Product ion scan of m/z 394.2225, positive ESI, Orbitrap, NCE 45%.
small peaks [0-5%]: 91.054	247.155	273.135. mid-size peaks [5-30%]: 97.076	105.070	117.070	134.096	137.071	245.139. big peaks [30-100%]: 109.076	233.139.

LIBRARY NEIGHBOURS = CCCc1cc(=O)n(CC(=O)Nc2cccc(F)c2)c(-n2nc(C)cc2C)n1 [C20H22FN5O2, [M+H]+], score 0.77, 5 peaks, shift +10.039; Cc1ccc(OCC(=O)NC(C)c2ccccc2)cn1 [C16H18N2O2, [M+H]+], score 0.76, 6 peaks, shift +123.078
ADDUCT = [M+H]+
CANDIDATE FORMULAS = C11H29F2N7O6 (+1.2 ppm), C14H28F5N5O2 (-2.8 ppm), C15H32N5O5P (+2.8 ppm), C22H27N5O2 (-3.2 ppm); 24 CHNOPSFCl formulas within 5 ppm
FORMULA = C22H27N5O2
FRAGMENTS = 245.139 C13H17N4O+, 233.139 C12H17N4O+, 109.076 C6H9N2+
DIAGNOSTIC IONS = 91.054 = benzyl/tropylium
SMILES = CCCc1cc(=O)n(CC(=O)NCCc2ccccc2)c(-n2nc(C)cc2C)n1
